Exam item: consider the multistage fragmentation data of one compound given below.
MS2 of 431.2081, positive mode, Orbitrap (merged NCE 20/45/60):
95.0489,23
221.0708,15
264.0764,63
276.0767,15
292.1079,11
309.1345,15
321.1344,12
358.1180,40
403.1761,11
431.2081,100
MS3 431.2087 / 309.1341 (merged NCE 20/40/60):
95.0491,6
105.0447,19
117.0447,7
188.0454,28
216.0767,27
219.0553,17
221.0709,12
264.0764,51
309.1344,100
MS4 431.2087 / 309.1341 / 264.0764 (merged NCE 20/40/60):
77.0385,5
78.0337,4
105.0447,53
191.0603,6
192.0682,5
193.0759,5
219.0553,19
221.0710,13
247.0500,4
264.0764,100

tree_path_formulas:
C25H27N4O3+, minus C8H10O gives C17H17N4O2+, minus C2H7N gives C15H10N3O2+
Question: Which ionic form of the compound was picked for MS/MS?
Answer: [M+H]+
Question: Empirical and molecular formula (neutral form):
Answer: C25H26N4O3
Question: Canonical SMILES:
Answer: Cc1ccc(CNC(=O)c2ccc3c(=O)n(-c4ccccc4)c(N(CC)CC)nc3c2)o1
